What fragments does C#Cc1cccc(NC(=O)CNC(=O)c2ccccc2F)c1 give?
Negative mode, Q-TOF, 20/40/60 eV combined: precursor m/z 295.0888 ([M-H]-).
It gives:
strong (>30%): 116.0512 178.0313 199.0516 295.0898
medium (5-30%): 75.0247 95.0309 102.0360 132.0457 134.0416 171.0561 231.0933 275.0829
Ion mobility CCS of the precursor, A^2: 173.3
